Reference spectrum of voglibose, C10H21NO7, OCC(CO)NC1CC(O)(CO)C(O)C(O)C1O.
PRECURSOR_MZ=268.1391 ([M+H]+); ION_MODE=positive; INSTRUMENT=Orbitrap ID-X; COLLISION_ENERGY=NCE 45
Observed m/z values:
strong (>30%): 67.054 74.060 [C3H8NO+] 92.070 [C3H10NO2+] 95.049 111.044 [C6H7O2+] 116.071 [C5H10NO2+]
medium (5-30%): 56.049 [C3H6N+] 83.049 [C5H7O+] 98.060 [C5H8NO+] 104.071 [C4H10NO2+] 123.044 [C7H7O2+] 134.081 [C5H12NO3+] 196.097 [C10H14NO3+] 214.108 [C10H16NO4+] 268.140 [C10H22NO7+]
